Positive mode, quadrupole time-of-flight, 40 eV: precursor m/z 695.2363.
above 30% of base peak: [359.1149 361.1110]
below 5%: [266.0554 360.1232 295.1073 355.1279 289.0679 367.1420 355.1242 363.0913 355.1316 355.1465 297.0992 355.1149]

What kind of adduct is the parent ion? [2M+Na]+
Composition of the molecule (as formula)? C17H21ClN2O3
Substructure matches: amide, alcohol, benzene ring, piperazine, aryl chloride
Translate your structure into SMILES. O=C(Cc1ccc(Cl)cc1)N1CCN(C(=O)C2(O)CCC2)CC1
